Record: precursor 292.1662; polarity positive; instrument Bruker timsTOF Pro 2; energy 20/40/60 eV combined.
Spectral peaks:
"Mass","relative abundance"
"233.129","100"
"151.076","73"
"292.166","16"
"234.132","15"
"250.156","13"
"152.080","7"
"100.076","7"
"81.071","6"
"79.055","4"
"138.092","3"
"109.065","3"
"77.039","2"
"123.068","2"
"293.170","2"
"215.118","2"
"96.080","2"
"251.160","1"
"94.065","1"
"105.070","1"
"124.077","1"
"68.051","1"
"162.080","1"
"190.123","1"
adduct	[M+H]+
neutral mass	291.1583
precursor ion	C15H22N3O3+
fragments	250.156 C13H20N3O2+, 233.129 C13H17N2O2+, 100.076 C5H10NO+, 81.071 C6H9+, 79.055 C6H7+
neutral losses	C2H2O (ketene) to 250.156
formula	C15H21N3O3
rdbe	7
groups	amide, furan
smiles	C(C)(C)c1cc(-c2nc(C(C)(C)NC(C)=O)no2)c(C)o1
